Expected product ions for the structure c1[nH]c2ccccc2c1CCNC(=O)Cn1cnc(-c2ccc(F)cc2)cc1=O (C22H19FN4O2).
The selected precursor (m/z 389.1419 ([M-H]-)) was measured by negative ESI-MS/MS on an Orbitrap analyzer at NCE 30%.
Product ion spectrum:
strong: 41.9983 / 203.0627
medium: 185.0721 / 189.0470
weak: 160.0569 / 221.0733 / 246.0688 / 389.1401
